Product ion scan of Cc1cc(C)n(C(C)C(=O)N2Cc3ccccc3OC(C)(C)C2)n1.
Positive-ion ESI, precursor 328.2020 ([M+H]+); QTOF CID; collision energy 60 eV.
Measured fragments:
strong (>30%): 123.0926
medium (5-30%): 97.0766 82.0657 107.0513
weak (<5%): 95.0611 80.0505 77.0392
